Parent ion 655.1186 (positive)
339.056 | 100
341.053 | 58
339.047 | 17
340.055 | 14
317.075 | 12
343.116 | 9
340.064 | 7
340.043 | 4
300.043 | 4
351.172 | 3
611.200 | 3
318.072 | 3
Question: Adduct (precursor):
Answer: [2M+Na]+
Question: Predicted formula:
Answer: C13H17ClN2O3S
Question: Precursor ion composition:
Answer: C26H34Cl2N4NaO6S2+
Question: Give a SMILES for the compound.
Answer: NC1CCCN(C(=O)CS(=O)(=O)c2ccc(Cl)cc2)C1
Question: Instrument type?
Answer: Bruker timsTOF Pro 2
Question: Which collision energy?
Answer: stepped 20/40/60 eV
